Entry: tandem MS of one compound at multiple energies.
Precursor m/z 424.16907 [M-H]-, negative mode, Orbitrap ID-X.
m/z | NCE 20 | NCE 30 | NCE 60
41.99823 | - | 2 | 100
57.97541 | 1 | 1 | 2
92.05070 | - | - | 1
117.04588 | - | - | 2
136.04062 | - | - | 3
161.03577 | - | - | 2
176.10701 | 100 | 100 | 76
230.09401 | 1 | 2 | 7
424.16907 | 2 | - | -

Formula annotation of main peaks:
41.99823 CNO-
Q: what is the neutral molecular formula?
C23H27N3O3S
Write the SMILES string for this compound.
CC(C)(C)c1ccc(C(=O)NC(=S)Nc2ccccc2C(=O)N2CCOCC2)cc1
